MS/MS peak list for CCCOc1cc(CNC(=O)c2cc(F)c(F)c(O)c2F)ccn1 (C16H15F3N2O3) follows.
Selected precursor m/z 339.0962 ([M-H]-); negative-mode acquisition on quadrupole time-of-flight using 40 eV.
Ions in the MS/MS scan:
99.005=0.04
106.993=0.02
127.001=0.29
129.016=0.02
145.999=0.05
147.006=1.00
149.036=0.06
233.030=0.04
234.035=0.03
249.024=0.03
276.036=0.04
277.043=0.04
297.051=0.09
339.097=0.07
